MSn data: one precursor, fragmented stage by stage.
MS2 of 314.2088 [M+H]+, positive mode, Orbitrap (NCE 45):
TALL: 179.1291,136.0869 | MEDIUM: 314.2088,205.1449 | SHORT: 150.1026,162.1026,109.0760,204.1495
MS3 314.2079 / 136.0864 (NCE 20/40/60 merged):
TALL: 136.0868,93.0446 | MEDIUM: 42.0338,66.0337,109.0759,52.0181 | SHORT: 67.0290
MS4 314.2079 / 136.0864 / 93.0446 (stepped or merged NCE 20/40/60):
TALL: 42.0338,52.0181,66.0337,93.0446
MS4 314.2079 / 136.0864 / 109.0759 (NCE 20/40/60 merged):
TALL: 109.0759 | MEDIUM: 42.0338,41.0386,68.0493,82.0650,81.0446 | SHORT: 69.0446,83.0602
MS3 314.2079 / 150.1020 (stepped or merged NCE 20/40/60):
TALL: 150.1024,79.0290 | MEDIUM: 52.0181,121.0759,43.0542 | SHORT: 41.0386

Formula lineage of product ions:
C16H24N7+, minus C9H14N4 gives C7H10N3+, minus C2H5N gives C5H5N2+
C16H24N7+, minus C9H14N4 gives C7H10N3+, minus CHN gives C6H9N2+
C16H24N7+, minus C8H12N4 gives C8H12N3+
Candidate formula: C16H23N7. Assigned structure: Cc1cc(N(C)C)nc(N2CCN(c3nccnc3C)CC2)n1.
